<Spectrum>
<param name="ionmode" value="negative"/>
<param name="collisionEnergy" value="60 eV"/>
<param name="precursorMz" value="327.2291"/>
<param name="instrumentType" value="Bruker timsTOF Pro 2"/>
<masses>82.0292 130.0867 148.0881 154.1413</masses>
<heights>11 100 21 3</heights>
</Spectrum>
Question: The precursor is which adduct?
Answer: [M-H]-
Question: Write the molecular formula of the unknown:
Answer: C17H32N2O4
Question: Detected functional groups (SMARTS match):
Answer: carboxylic acid; amide; tertiary amine; morpholine
Question: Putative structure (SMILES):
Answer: CC(C)CC(NC(=O)C(C(C)C)N1CC(C)OC(C)C1)C(=O)O
